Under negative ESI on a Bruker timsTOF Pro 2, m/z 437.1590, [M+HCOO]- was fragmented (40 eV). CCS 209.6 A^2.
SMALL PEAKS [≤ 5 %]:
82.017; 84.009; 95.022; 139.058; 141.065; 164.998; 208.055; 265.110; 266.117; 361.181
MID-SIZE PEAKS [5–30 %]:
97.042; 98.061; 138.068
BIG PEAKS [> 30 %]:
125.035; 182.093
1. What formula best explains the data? C19H25ClN4O3
2. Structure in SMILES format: Cc1noc(C2CN(C(=O)NC(c3ccccc3Cl)C(C)C)CC(C)O2)n1
